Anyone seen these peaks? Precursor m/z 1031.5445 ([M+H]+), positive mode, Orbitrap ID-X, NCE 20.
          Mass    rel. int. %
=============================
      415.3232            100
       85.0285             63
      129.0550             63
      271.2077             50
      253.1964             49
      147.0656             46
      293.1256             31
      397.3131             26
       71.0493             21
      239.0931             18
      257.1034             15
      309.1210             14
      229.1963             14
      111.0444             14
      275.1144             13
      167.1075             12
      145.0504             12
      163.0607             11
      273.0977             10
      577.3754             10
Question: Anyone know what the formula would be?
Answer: C51H82O21
Question: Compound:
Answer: Pseudoprotodioscin
Question: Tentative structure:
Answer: CC1=C(CCC(C)COC2OC(CO)C(O)C(O)C2O)OC2CC3C4CC=C5CC(OC6OC(CO)C(OC7OC(C)C(O)C(O)C7O)C(O)C6OC6OC(C)C(O)C(O)C6O)CCC5(C)C4CCC3(C)C12
Question: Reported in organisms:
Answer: Smilax china, Dioscorea panthaica, among others
